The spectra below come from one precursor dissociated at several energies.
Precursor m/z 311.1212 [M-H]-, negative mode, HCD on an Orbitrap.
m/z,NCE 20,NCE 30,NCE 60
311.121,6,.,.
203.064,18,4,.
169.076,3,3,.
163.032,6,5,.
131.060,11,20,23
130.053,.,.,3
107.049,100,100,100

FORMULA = C18H20N2OS
SMILES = Cc1cccc(OCCCSCc2nc3ccccc3[nH]2)c1
